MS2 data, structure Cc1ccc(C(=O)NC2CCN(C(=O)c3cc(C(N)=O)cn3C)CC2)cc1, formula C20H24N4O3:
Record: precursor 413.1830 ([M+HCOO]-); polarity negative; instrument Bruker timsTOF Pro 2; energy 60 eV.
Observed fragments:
strong (>30%): 133.0671 [C9H9O-] 188.1078 [C12H14NO-] 123.0560 [C6H7N2O-]
medium (5-30%): 91.0555 [C7H7-] 160.0756 [C10H10NO-] 134.0604 [C8H8NO-] 68.0136 [C3H2NO-] 66.0348 [C4H4N-]
weak (<5%): 147.0812 [C10H11O-]
Collision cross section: 205.9
